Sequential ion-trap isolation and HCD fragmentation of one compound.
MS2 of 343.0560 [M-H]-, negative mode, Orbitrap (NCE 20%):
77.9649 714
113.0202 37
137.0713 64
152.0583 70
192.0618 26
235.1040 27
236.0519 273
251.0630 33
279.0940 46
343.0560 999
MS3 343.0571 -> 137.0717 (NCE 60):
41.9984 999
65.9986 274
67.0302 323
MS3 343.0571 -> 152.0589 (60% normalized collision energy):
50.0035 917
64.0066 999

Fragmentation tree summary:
C14H13F2N2O4S- -(C7H4F2O3S)-> C7H9N2O-
C14H13F2N2O4S- -(C7H5F2O2S)-> C7H8N2O2-
FORMULA: C14H14F2N2O4S
SMILES: CCN1C=C(C(=O)OCc2cc(F)cc(F)c2)C(C)=NS1(=O)=O
NAME: 3,5-DIFLUOROBENZYL 2-ETHYL-5-METHYL-2H-1,2,6-THIADIAZINE-4-CARBOXYLATE 1,1-DIOXIDE
